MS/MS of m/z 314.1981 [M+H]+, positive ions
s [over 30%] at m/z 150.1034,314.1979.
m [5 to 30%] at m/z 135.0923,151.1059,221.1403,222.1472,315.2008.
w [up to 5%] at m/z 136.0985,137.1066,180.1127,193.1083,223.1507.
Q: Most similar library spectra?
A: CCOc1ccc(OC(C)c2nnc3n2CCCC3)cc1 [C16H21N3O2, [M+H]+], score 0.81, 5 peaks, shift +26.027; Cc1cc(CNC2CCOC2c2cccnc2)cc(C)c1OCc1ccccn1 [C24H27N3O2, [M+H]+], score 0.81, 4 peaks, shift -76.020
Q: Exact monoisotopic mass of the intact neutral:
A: 313.1903
Q: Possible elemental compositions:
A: C17H23N5O (+1.8 ppm), C14H29F2NO2S (+6.8 ppm), C14H27N5OS (-9.0 ppm); 17 CHNOPSFCl formulas within 10 ppm
Q: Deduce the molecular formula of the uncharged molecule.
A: C17H23N5O
Q: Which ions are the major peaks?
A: 221.1403 C11H17N4O+; 150.1034 C8H12N3+; 135.0923 C8H11N2+
Q: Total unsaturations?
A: 9
Q: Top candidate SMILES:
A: CCN(Cc1ccccn1)C1CCCN(c2cnn(C)c2)C1=O
Q: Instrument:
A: Bruker timsTOF Pro 2
Q: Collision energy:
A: 20 eV
Q: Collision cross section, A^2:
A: 175.4
